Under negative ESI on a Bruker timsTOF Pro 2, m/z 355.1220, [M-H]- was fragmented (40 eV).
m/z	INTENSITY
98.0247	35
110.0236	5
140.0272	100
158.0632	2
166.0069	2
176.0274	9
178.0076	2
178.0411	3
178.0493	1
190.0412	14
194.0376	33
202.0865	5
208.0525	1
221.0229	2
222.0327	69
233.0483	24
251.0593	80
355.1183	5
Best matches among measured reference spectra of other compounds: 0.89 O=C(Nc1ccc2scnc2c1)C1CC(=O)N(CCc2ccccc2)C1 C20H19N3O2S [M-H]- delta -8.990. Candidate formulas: C11H23ClFN6O2P (0.0 ppm), C20H21ClN2O2 (+0.3 ppm), C10H24N6O4S2 (-2.2 ppm), C16H22FN2O4P (-2.4 ppm), C18H26ClO3P (-4.3 ppm); 81 CHNOPSFCl formulas within 10 ppm. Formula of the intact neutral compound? C20H21ClN2O2. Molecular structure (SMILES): N(C(=O)C1CC(=O)N(CCc2ccccc2)C1)c1cccc(Cl)c1C.
